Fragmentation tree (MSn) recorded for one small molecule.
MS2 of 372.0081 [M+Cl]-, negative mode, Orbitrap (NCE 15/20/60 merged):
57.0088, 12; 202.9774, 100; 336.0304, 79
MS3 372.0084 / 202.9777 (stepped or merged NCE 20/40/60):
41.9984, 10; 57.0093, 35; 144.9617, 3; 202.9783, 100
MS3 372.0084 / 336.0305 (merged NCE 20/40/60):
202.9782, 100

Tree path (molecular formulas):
C15H13Cl3N3O2-, minus C8H8ClNO gives C7H5Cl2N2O-
C15H13Cl3N3O2-, minus ClH gives C15H12Cl2N3O2-
What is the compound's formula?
C15H13Cl2N3O2
Report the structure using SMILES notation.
Cc1cccc(NC(=O)NNC(=O)c2ccc(Cl)c(Cl)c2)c1
